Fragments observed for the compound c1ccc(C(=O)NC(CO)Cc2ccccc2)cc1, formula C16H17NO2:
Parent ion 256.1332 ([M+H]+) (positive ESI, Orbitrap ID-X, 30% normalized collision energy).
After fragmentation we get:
[[105.033,100];[117.070,34];[91.054,25];[134.096,6];[238.123,4];[122.060,3]]
